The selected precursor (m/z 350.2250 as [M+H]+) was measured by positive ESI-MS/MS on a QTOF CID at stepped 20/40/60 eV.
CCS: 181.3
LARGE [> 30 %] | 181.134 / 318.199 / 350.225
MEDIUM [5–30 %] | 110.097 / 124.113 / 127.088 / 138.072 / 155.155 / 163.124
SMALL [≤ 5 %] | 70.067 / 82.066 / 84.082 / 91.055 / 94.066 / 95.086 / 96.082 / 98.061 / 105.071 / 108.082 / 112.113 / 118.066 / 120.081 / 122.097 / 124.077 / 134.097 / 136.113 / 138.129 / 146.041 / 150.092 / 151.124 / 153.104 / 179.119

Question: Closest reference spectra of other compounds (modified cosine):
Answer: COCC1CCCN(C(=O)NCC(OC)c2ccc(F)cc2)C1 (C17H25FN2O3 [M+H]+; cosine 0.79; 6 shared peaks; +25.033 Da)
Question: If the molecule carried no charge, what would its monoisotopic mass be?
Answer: 349.2166
Question: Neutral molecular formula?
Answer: C19H28FN3O2
Question: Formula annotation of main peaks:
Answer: 318.199 C18H25FN3O+; 155.155 C9H19N2+; 138.072 C8H9FN+; 127.088 C6H11N2O+; 124.113 C8H14N+; 110.097 C7H12N+; 95.086 C7H11+; 70.067 C4H8N+
Question: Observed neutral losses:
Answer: CH4O (methanol) to 318.199
Question: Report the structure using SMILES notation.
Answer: C1CC2CN(C)CCC2N(C(=O)NCC(OC)c2ccc(F)cc2)C1
